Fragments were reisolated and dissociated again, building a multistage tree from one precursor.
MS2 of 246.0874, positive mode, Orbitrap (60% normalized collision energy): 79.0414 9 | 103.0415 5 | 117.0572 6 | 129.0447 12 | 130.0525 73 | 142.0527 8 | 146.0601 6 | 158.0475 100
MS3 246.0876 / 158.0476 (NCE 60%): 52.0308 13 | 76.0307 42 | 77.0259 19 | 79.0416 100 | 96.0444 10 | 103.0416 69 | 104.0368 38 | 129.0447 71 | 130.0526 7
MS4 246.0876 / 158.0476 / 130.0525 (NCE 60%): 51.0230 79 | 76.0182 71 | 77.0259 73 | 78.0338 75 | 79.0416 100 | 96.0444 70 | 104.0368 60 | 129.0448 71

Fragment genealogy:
C12H12N3O3+, minus C3H6NO2 gives C9H6N2O+, minus CO gives C8H6N2+
Q: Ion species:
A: [M+H]+
Q: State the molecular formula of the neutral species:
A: C12H11N3O3
Q: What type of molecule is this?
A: Organoheterocyclic compounds > Pyridines and derivatives > Bipyridines and oligopyridines
Q: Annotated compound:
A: Dipyrimicin B
Q: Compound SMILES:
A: COc1cc(C(N)=O)nc(-c2ccccn2)c1O
